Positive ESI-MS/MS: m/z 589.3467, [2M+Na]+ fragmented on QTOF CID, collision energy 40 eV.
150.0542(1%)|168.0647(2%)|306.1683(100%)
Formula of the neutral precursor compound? C15H25NO4
Precursor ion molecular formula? C30H50N2NaO8+
What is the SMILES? CCC1CCC(C(=O)N2CCOCC2CC(=O)O)CC1
